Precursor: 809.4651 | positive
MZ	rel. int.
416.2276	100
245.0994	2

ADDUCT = [2M+Na]+
FORMULA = C19H31N5O4
RDBE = 7
INSTRUMENT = Bruker timsTOF Pro 2
COLLISION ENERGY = 20/40/60 eV combined
CCS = 278.9
